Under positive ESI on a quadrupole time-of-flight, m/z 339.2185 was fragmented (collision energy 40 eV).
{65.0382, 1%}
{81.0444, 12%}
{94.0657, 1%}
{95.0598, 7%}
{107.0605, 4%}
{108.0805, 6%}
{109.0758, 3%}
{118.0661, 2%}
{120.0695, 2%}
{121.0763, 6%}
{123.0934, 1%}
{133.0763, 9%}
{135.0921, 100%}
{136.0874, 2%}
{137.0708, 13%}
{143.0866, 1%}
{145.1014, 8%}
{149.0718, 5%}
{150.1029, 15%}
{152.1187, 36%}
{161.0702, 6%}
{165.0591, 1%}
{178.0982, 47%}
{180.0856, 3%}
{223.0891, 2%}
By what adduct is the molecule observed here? [M+H]+
What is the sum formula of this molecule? C20H26N4O
Q: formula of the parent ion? C20H27N4O+
Which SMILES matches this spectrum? CC1(CNC(=O)N2CCC(c3ccn[nH]3)CC2)Cc2ccccc2C1
